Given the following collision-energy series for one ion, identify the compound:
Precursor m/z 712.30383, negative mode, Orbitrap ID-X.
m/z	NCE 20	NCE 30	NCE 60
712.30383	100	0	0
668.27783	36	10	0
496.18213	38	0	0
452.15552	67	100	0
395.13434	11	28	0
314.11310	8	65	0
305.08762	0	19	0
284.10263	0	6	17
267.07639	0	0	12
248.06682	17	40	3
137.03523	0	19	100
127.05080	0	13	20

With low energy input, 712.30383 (C32H42N9O10-) is the prominent product ion; with high energy input, 137.03523 (C6H5N2O2-) is.
{"adduct": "[M-H]-", "formula": "C32H43N9O10", "smiles": "CC(=O)NC(CCCN=C(N)N)C(=O)NC(CCC(=O)O)C(=O)NC(C(=O)NC(Cc1ccccc1)C(=O)Nc1ccc([N+](=O)[O-])cc1)C(C)O", "name": "RETF"}
